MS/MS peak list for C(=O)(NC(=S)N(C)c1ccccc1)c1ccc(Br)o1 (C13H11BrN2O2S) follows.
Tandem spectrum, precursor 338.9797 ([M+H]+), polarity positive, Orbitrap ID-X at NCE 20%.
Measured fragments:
strong (>30%): 108.081 [C7H10N+] 150.037 [C8H8NS+] 259.054 [C13H11N2O2S+]
medium (5-30%): 172.923 [C5H2BrO2+] 231.059 [C12H11N2OS+] 338.979 [C13H12BrN2O2S+]
